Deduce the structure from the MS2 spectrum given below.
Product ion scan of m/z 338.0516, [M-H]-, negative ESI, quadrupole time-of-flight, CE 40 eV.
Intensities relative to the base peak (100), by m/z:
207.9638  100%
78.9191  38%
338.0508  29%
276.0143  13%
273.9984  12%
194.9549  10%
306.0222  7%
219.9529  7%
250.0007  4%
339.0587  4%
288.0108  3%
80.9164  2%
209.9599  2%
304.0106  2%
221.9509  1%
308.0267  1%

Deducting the [M-H]- adduct from the precursor gives 338.0516 + 1.0073 = 339.0589 Da.
Allowing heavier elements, C14H18BrN3O2 fits at +1.9 ppm (RDBE 7).
Peak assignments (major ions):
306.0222 C13H13BrN3O-, loss of methanol (CH4O)
288.0108 C13H11BrN3-, loss of CH6O2
276.0143 C12H11BrN3-, loss of C2H6O2
273.9984 C12H9BrN3-, loss of C2H8O2
207.9638 C8H5BrN2-, loss of C6H12NO2
194.9549 C7H4BrN2-, loss of C7H13NO2
78.9191 Br-, loss of C14H17N3O2; bromide
Structural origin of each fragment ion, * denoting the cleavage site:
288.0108 *CC1CC(*)CN1Cc1nc2cc(Br)ccc2[nH]1
276.0143 *C1CC(*)N(Cc2nc3cc(Br)ccc3[nH]2)C1
273.9984 *C1CC(*)N(Cc2nc3cc(Br)ccc3[nH]2)C1
207.9638 *Cc1nc2cc(Br)ccc2[nH]1
The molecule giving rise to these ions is COC1CC(CO)N(Cc2nc3cc(Br)ccc3[nH]2)C1 (C14H18BrN3O2).
